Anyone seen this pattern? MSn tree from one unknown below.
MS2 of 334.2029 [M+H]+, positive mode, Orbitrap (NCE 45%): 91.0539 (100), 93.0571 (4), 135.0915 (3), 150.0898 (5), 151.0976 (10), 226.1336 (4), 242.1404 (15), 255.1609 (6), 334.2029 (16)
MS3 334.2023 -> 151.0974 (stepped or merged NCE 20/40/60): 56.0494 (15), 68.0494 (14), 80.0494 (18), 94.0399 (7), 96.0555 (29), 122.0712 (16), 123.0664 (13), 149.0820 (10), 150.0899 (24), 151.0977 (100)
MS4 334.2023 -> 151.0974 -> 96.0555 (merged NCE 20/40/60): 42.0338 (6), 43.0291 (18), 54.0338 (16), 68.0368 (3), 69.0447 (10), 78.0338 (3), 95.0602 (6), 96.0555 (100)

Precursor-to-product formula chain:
C20H24N5+ -(C13H13N)-> C7H11N4+ -(C3H5N)-> C4H6N3+
- Determine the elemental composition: C20H23N5
- Elucidated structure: c1ccc(Cn2cnnc2C2CCCN(Cc3ccccn3)C2)cc1
